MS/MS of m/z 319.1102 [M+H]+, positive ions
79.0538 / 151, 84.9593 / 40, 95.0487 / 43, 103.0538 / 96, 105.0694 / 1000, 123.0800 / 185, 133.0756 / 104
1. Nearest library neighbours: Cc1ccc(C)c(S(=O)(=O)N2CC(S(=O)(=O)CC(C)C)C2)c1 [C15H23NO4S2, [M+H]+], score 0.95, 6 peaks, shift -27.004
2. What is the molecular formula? C16H18N2O3S
3. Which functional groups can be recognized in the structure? sulfonamide, benzene ring, pyridine
4. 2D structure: Cc1ccc(C)c(S(=O)(=O)N2CC(Oc3ccncc3)C2)c1
5. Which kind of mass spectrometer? Orbitrap ID-X
6. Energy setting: NCE 60
